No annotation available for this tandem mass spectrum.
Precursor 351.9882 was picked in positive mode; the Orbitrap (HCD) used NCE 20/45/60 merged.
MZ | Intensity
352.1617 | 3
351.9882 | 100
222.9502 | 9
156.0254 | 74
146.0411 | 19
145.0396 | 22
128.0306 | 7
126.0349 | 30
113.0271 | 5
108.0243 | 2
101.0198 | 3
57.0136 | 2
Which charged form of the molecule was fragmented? [M+H]+. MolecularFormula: C14H8BrF2N3O. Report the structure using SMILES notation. c1(F)c(N)ccc(F)c1C(=O)c1c[nH]c2ncc(Br)cc12.
